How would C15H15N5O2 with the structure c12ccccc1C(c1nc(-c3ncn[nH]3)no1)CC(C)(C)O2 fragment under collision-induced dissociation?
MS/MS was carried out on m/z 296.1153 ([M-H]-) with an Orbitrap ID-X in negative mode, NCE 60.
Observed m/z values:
ProductMz,Height (%)
108.0311,100
107.0233,19
80.0249,15
66.0092,14
93.0202,13
118.0294,3
198.0540,3
93.0340,2
